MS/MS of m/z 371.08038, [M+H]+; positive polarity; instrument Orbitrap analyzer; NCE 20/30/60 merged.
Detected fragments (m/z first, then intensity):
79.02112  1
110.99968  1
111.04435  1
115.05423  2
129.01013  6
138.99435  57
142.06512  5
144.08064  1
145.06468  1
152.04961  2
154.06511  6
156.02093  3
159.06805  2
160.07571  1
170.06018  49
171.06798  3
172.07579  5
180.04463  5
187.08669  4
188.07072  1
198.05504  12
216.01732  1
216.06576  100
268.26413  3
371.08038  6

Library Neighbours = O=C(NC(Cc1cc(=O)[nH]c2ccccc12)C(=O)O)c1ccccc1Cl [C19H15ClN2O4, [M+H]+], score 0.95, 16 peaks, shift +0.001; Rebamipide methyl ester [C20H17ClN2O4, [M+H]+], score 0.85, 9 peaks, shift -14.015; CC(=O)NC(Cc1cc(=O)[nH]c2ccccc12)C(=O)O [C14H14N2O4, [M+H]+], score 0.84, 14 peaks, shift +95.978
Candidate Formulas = C12H15ClN8O2S (+1.0 ppm), C13H20Cl2F4O3 (+1.5 ppm), C9H16ClFN8O3S (-2.1 ppm), C10H17ClFN6O4P (+2.6 ppm), C19H15ClN2O4 (+2.9 ppm); 79 CHNOPSFCl formulas within 5 ppm
Formula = C19H15ClN2O4
Fragments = 216.06576 C12H10NO3+; 198.05504 C12H8NO2+; 170.06018 C11H8NO+; 154.06511 C11H8N+; 138.99435 C7H4ClO+
Groups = carboxylic acid, amide, benzene ring, pyridine, aryl chloride
Name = rebamipide
Smiles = O=C(NC(Cc1cc(=O)[nH]c2ccccc12)C(=O)O)c1ccc(Cl)cc1
